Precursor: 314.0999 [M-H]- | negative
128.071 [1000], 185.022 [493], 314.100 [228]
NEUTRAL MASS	315.1082
CANDIDATE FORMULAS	C15H16F3NO3 (-3.3 ppm), C15H22ClNO2S (+3.8 ppm), C10H22FN3O3S2 (-4.7 ppm); 49 CHNOPSFCl formulas within 10 ppm
FORMULA	C15H16F3NO3
SMILES	O=C(O)C1CCN(C(=O)Cc2ccc(C(F)(F)F)cc2)CC1
INSTRUMENT	Bruker timsTOF Pro 2
COLLISION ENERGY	20 eV
CCS	199.3
